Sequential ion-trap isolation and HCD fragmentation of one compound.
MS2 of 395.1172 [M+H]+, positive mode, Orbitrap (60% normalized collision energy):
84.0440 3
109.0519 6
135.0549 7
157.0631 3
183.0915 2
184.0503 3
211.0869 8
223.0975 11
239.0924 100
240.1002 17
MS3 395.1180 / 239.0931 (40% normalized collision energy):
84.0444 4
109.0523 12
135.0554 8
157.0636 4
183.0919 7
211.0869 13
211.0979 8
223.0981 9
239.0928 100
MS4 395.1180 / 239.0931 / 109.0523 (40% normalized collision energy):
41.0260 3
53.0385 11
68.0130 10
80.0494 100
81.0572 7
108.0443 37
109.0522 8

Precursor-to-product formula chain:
C20H19N4O3S+, minus C7H8O2S gives C13H11N4O+
{"formula": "C20H18N4O3S", "smiles": "Cc1ccc(S(=O)(=O)c2c(Nc3ccccc3)[nH]n3c(=O)cc(C)nc23)cc1"}
